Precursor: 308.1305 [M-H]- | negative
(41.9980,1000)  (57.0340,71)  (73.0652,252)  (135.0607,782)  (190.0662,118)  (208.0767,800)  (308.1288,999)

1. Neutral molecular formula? C16H20FNO4
2. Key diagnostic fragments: 41.9980 = cyanate
3. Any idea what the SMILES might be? CC(C)(C)OC(=O)N1CC(C(=O)O)C(c2cccc(F)c2)C1
4. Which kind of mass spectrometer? Orbitrap ID-X
5. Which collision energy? NCE 30%
